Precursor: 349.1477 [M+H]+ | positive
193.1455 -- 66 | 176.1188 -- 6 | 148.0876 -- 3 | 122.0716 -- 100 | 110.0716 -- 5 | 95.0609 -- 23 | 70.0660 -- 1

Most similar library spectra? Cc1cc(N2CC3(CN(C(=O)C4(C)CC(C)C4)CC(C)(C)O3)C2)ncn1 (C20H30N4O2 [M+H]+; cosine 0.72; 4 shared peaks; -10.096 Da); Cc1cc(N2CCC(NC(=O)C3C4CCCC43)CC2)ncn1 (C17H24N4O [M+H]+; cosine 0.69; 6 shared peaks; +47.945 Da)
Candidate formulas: C18H22FN2O2P (+0.4 ppm), C17H18F2N4O2 (+1.8 ppm), C16H22F2O6 (+5.7 ppm), C16H28O4S2 (-7.1 ppm), C12H25FO10 (-7.9 ppm); 74 CHNOPSFCl formulas within 10 ppm
What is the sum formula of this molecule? C17H18F2N4O2
Major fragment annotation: 122.0716 C6H8N3+, 110.0716 C5H8N3+, 95.0609 C5H7N2+
Structural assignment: Cc1cc(N2CCC(NC(=O)c3c(O)cc(F)cc3F)CC2)ncn1
Instrument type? Bruker timsTOF Pro 2
CE: 60 eV
CCS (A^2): 185.6
